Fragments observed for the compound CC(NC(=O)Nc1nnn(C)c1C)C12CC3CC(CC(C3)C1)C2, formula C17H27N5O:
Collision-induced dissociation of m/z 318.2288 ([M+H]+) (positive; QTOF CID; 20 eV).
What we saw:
- intense: 318.229 [C17H28N5O+], 156.089 [C5H10N5O+]
- moderate: 163.149 [C12H19+]
- faint: 139.062 [C5H7N4O+], 111.056, 85.077
Collision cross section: 185.8
